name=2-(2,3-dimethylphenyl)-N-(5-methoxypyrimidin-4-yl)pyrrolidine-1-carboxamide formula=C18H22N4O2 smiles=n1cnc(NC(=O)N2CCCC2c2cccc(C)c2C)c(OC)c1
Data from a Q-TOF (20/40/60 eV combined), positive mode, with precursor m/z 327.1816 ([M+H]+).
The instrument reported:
high (over 30%): 111.0432, 126.0668, 133.0654, 327.1823
mid (5 to 30%): 83.0485, 105.0703, 127.0633, 129.0704, 144.0938, 152.0462, 159.1174, 176.1439
low (up to 5%): 77.0395, 79.0550, 103.0547, 119.0861, 131.0860, 137.0224
CCS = 177.9
